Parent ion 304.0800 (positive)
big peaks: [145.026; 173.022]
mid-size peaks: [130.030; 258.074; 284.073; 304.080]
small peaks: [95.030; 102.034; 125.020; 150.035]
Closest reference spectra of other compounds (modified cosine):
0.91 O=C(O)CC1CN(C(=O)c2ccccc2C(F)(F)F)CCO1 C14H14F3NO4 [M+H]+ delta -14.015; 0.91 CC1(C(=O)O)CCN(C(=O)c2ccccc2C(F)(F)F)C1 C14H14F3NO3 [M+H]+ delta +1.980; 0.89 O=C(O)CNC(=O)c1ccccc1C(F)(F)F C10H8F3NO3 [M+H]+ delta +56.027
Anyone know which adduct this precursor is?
[M+H]+
Monoisotopic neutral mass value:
303.0718
What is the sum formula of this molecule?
C13H12F3NO4
Formula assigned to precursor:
C13H13F3NO4+
Major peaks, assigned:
284.073 C13H12F2NO4+; 173.022 C8H4F3O+; 145.026 C7H4F3+
Translate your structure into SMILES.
C(=O)(c1ccccc1C(F)(F)F)N1CCOC(C(=O)O)C1
Which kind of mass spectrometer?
Bruker timsTOF Pro 2
Energy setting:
20/40/60 eV combined
